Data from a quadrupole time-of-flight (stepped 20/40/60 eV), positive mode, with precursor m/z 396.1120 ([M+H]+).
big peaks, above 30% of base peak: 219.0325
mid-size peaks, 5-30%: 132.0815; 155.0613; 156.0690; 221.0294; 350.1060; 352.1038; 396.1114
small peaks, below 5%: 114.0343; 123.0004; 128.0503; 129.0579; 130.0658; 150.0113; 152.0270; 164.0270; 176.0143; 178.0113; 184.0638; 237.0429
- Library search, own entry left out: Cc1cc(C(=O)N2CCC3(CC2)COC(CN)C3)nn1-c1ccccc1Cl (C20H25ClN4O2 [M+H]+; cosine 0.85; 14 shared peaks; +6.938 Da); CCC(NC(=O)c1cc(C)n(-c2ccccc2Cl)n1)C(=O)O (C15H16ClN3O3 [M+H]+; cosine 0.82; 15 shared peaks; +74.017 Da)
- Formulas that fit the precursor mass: C17H19FN3O5P (+0.2 ppm), C15H23Cl2F4NO2 (+1.3 ppm), C21H18ClN3O3 (+2.7 ppm), C15H16F2N7O2P (-6.1 ppm); 166 CHNOPSFCl formulas within 10 ppm
- Which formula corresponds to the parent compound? C21H18ClN3O3
- Canonical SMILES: Cc1cc(C(=O)N2Cc3ccccc3CC2C(=O)O)nn1-c1ccccc1Cl
